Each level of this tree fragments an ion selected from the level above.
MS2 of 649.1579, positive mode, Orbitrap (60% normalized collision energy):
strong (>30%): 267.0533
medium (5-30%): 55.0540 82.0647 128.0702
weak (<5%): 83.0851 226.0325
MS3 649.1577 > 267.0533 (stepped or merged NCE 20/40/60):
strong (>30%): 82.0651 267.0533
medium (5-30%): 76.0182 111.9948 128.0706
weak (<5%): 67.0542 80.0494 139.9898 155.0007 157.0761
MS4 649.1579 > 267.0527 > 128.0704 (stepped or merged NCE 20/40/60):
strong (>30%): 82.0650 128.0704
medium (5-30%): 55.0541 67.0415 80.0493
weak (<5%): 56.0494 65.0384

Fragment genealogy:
C29H35Cl2N6O3S2+ -(C17H23ClN4S2)-> C12H12ClN2O3+ -(C6H2ClNO)-> C6H10NO2+
Question: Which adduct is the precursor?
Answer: [M+H]+
Question: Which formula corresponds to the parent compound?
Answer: C29H34Cl2N6O3S2
Question: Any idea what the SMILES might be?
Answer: O=C(Nc1nc(-c2cc(Cl)cs2)c(N2CCN(C3CCCCC3)CC2)s1)c1cnc(N2CCC(C(=O)O)CC2)c(Cl)c1
Question: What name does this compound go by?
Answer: Avatrombopag
